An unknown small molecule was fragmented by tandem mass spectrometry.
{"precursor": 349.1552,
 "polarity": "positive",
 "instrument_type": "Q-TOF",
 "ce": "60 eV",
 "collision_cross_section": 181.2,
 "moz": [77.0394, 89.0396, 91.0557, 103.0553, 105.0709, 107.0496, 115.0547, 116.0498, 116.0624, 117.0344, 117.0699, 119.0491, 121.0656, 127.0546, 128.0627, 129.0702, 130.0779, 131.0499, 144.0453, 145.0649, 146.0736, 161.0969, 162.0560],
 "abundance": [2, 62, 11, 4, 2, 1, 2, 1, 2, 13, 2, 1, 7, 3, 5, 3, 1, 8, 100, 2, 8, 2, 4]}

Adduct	[M+H]+
Precursor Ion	C21H21N2O3+
Fragments	146.0736 C10H10O+, 144.0453 C9H6NO+, 117.0344 C8H5O+, 91.0557 C7H7+, 89.0396 C7H5+
Formula	C21H20N2O3
Groups	amide; methoxy; benzene ring; pyridine; pyrrolidine
Smiles	COc1cccc(C2CCCN2C(=O)c2cc3ccccc3c(=O)[nH]2)c1
